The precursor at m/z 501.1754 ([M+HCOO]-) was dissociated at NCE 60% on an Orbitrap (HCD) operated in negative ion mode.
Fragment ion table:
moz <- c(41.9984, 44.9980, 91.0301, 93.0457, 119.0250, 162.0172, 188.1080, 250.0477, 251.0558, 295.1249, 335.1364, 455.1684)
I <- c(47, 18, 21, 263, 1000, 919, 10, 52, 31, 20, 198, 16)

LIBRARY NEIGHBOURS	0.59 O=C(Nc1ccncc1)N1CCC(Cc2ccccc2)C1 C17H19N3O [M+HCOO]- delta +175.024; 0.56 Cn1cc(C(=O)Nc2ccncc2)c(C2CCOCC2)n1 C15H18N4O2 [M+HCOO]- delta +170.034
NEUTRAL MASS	456.1773
FORMULA	C24H23F3N4O2
FRAGMENTS	162.0172 C6H3F3NO-, 119.0250 C6H3N2O-, 93.0457 C5H5N2-, 41.9984 CNO-
RDBE	14
CLASS	Benzylpiperidines
SMILES	O=C(Nc1cccnc1)N1CCC(Cc2cccc(Oc3ccc(C(F)(F)F)cn3)c2)CC1
